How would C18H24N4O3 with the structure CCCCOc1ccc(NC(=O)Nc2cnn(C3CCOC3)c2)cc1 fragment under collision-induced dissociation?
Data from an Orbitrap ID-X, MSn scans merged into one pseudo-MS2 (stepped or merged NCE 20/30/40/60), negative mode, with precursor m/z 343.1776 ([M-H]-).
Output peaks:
Ion m/z | 41.9984 | 81.0330 | 107.0375 | 108.0202 | 152.0821 | 164.1072 | 178.0613 | 196.0716 | 343.1764
I(rel) | 0.06 | 0.02 | 0.82 | 1.00 | 0.13 | 0.24 | 0.05 | 0.02 | 0.03
label | CNO- | C3H3N3- | C6H5NO- | C4H2N3O- | C7H10N3O- | C10H14NO- | C8H8N3O2- | - | C18H23N4O3-
